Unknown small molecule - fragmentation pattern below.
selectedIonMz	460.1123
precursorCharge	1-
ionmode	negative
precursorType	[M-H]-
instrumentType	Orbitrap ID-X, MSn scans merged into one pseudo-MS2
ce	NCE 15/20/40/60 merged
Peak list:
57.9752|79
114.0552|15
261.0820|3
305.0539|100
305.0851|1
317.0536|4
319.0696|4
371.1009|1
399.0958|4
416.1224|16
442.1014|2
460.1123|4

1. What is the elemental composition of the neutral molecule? C25H20FN3O3S
2. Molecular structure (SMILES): O=C(CSc1nc(-c2ccccc2)cc(-c2ccc(F)cc2)c1C#N)N1CCCC1C(=O)O
3. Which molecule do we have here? 1-({[3-cyano-4-(4-fluorophenyl)-6-phenyl-2-pyridinyl]sulfanyl}acetyl)proline
